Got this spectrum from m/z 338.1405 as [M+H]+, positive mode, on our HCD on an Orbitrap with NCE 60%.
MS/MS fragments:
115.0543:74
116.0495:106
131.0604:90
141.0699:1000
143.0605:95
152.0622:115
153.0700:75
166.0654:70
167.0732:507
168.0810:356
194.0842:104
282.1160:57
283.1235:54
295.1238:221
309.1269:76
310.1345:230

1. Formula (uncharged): C21H15N5
2. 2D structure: c1ccc(-c2ccc(-n3nnnc3-c3c[nH]c4ccccc34)cc2)cc1
3. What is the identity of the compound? 3-(1-[1,1'-biphenyl]-4-yl-1H-tetraazol-5-yl)-1H-indole
